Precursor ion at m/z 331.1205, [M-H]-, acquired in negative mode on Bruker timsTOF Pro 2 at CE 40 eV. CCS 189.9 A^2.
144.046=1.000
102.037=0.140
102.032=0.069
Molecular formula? C19H16N4O2. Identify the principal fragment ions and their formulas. 144.046 C9H6NO-. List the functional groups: amide, benzene ring, pyridine, alkyne. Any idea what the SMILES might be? C#CCNC(=O)c1ccc(NCc2cc(-c3ccccc3)on2)nc1.
